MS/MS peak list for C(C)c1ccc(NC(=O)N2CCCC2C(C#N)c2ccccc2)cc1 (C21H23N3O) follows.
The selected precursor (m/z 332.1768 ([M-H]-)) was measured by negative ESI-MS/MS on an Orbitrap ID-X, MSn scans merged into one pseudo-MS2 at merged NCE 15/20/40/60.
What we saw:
productMz = [40.019, 41.998, 116.051, 120.045, 120.082, 185.108, 211.087, 332.176]
height = [2, 17, 100, 4, 26, 42, 10, 2]
